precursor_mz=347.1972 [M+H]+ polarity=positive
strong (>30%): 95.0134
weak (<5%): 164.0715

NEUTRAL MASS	346.1893
CANDIDATE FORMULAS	C19H26N2O4 (+1.9 ppm), C20H22N6 (-1.9 ppm), C17H23FN6O (-5.2 ppm); 38 CHNOPSFCl formulas within 10 ppm
FORMULA	C19H26N2O4
SMILES	O(CC)C1CC(NC(=O)C2CCCN2C(=O)c2ccco2)C12CCC2
INSTRUMENT	Bruker timsTOF Pro 2
COLLISION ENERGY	60 eV
CCS	184.0
